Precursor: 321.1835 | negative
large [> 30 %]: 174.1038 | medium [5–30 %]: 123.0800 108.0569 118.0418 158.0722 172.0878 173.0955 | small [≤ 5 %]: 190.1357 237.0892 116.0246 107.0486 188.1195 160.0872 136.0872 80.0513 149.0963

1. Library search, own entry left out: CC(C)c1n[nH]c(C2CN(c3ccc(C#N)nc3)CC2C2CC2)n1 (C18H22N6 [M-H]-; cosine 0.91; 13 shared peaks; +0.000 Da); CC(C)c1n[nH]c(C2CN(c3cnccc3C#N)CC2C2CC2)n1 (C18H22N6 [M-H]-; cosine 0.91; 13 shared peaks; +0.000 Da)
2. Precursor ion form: [M-H]-
3. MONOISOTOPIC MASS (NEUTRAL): 322.1906
4. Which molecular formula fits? C18H22N6
5. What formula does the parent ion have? C18H21N6-
6. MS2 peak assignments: 174.1038 C10H12N3-; 123.0800 C6H9N3-; 108.0569 C5H6N3-
7. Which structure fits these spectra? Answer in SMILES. N1(c2ncccc2C#N)CC(c2nc(C(C)C)n[nH]2)C(C2CC2)C1
8. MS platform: Bruker timsTOF Pro 2
9. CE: 60 eV
10. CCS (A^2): 186.1
